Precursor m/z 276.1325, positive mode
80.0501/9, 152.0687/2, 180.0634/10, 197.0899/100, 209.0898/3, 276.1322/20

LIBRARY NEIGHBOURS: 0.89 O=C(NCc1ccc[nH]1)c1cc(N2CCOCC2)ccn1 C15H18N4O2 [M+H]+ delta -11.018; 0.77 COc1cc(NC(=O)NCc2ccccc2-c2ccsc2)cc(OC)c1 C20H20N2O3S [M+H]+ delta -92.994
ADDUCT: [M+H]+
FORMULA: C12H16F3N3O
FRAGMENTS: 197.0899 C7H12F3N2O+; 180.0634 C7H9F3NO+
SMILES: CN1CC(C(=O)NCc2ccc[nH]2)C(C(F)(F)F)C1
INSTRUMENT: Bruker timsTOF Pro 2
COLLISION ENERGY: 20 eV
CCS: 160.1
